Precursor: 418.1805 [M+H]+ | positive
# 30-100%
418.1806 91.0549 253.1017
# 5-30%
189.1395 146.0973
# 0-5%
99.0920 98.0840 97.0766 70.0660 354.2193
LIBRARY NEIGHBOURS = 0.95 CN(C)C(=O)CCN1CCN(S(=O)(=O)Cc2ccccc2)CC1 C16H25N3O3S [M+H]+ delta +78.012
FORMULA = C21H27N3O4S
DIAGNOSTIC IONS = 91.0549 = benzyl/tropylium
SMILES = COc1ccccc1NC(=O)CCN1CCN(S(=O)(=O)Cc2ccccc2)CC1
INSTRUMENT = Bruker timsTOF Pro 2
COLLISION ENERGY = stepped 20/40/60 eV
CCS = 205.4
